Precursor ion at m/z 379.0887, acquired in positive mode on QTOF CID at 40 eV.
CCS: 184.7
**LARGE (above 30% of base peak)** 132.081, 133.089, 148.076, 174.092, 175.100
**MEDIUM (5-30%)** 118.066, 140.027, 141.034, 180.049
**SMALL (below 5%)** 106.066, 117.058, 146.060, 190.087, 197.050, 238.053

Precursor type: [M+H]+. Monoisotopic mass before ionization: 378.0805. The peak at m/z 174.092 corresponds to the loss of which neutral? C7H8ClNO2S. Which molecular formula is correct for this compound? C18H19ClN2O3S. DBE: 10. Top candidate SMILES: CC(=O)N1CCCc2cc(S(=O)(=O)Nc3cccc(Cl)c3C)ccc21.
